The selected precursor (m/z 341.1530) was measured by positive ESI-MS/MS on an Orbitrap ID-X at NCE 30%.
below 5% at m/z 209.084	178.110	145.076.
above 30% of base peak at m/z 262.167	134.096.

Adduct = [M+H]+
Candidate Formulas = C16H24N2O4S (+0.1 ppm), C14H18F2N6O2 (-0.6 ppm), C13H25FN2O5S (-3.2 ppm), C13H22F6O3 (-4.7 ppm); 31 CHNOPSFCl formulas within 5 ppm
Formula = C16H24N2O4S
Fragments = 262.167 C15H22N2O2+, 178.110 C10H14N2O+, 145.076 C9H9N2+, 134.096 C9H12N+
Groups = amide; aniline nitrogen; sulfonamide; benzene ring
Smiles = Cc1ccc(N(CC(=O)NCC2CCCO2)S(C)(=O)=O)cc1C
Name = 2-[3,4-dimethyl(methylsulfonyl)anilino]-N-(tetrahydro-2-furanylmethyl)acetamide
